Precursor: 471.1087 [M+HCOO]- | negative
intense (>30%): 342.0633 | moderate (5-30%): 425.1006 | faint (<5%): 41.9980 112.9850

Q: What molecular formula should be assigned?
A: C21H19ClN4O4
Q: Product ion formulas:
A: 425.1006 C21H18ClN4O4-; 41.9980 CNO-
Q: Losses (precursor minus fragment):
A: CH2O2 (formic acid from the adduct) to 425.1006
Q: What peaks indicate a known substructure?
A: 41.9980 = cyanate
Q: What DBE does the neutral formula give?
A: 14
Q: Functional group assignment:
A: amide; methoxy; urea; benzene ring; pyridine; aryl chloride
Q: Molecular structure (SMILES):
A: COc1cc2nccc(Oc3ccc(NC(=O)NC4CC4)c(Cl)c3)c2cc1C(N)=O
Q: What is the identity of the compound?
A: Lenvatinib
Q: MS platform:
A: Orbitrap ID-X
Q: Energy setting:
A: 20% (normalized)
